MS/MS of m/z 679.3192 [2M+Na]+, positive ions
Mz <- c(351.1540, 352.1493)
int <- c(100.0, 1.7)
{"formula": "C16H20N6O2", "precursor_ion": "C32H40N12NaO4+", "instrument": "Bruker timsTOF Pro 2", "collision_energy": "stepped 20/40/60 eV", "ccs": "242.2"}
